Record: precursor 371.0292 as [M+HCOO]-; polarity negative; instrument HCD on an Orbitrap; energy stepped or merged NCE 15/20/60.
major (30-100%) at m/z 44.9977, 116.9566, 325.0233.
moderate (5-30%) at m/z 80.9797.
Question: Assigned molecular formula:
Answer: C14H15ClN2OS2
Question: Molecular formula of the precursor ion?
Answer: C15H16ClN2O3S2-
Question: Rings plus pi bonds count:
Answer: 8
Question: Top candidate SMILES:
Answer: O=C(NC1CCN(Cc2ccsc2)C1)c1ccc(Cl)s1
